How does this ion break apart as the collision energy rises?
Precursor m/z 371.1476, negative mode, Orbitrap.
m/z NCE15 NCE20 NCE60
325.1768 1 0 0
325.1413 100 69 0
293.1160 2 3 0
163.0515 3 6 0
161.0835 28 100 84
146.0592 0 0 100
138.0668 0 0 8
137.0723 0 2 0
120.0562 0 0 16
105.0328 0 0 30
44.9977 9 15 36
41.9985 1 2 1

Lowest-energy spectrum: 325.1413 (C16H17N6O2-) on top. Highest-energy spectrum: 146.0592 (C7H6N4-) on top.
Which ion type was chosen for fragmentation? [M+HCOO]-. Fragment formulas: 325.1413 C16H17N6O2-; 161.0835 C8H9N4-; 146.0592 C7H6N4-; 120.0562 C6H6N3-. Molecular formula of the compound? C16H18N6O2. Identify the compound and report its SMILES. COc1ncccc1CNC(=O)Nc1cnc2c(c1)c(C)nn2C.
